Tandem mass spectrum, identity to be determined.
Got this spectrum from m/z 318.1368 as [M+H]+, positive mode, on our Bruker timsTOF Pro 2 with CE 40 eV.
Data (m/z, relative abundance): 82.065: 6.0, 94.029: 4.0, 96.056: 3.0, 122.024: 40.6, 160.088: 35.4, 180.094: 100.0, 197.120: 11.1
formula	C15H16FN5O2
groups	amide; phenol; aniline nitrogen; pyridine; pyrrolidine
smiles	O=C(NCC1CC(F)CN1c1cccnn1)c1ccc(O)nc1
